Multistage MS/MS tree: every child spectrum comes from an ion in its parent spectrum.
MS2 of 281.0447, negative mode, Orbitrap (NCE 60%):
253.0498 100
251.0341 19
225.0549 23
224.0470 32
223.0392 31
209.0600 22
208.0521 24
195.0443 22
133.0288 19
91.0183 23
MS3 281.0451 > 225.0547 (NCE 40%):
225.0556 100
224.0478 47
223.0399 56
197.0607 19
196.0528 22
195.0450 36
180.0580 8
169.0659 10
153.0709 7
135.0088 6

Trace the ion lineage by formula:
C16H9O5- -(C2O2)-> C14H9O3-
Q: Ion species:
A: [M-H]-
Q: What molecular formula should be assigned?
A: C16H10O5
Q: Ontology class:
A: Isoflavonoids
Q: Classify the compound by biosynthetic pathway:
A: Shikimates and Phenylpropanoids > Isoflavonoids > Isoflavones
Q: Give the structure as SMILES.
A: O=c1c(-c2ccc3c(c2)OCO3)coc2cc(O)ccc12
Q: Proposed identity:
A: Pseudobaptigenin
